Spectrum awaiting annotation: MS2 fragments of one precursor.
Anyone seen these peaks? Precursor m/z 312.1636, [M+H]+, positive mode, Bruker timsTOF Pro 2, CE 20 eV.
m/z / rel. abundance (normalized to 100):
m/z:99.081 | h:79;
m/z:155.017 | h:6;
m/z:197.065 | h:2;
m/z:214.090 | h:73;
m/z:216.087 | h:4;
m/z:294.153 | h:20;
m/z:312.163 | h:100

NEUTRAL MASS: 311.1555
PRECURSOR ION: C16H26NO3S+
FRAGMENTS: 294.153 C16H24NO2S+; 216.087 C13H14NS+; 214.090 C10H16NO2S+; 155.017 C7H7O2S+; 99.081 C6H11O+
NEUTRAL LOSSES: H2O (water) to 294.153
FORMULA: C16H25NO3S
RDBE: 5
GROUPS: secondary amine; benzene ring
SMILES: Cc1ccc(S(=O)(=O)CC(C)NCC2(C)CCCO2)cc1
